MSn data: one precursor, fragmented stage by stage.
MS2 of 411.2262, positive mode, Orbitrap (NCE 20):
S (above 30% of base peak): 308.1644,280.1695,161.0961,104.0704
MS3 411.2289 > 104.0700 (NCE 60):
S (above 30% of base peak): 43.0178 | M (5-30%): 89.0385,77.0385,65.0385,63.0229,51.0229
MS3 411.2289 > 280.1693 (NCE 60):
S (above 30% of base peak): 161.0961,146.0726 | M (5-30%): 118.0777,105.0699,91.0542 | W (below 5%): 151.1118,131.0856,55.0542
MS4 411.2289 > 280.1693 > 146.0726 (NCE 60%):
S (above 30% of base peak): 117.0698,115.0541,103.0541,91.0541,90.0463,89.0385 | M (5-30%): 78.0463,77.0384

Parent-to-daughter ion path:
C24H31N2O4+ -(C20H21NO2)-> C4H10NO2+
C24H31N2O4+ -(C5H9NO3)-> C19H22NO+ -(C9H12N)-> C10H10O+
ADDUCT	[M+H]+
FORMULA	C24H30N2O4
SMILES	COC(=O)CCNC(=O)C(Cc1ccccc1)NC(=O)c1ccc(C(C)(C)C)cc1
